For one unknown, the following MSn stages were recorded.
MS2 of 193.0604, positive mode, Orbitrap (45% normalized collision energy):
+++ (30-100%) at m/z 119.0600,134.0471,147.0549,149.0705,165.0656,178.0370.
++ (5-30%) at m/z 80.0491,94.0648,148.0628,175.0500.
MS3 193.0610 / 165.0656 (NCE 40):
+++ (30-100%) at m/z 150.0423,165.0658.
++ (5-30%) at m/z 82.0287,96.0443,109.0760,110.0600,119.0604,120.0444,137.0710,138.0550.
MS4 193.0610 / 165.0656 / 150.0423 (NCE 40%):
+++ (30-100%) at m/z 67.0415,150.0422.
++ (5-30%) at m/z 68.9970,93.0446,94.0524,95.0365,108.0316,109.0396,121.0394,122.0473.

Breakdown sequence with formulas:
C9H9N2O3+, minus CO gives C8H9N2O2+, minus CH3 gives C7H6N2O2+
ADDUCT: [M+H]+
FORMULA: C9H8N2O3
SMILES: Cn1ncc2c(O)cc(C(=O)O)cc21
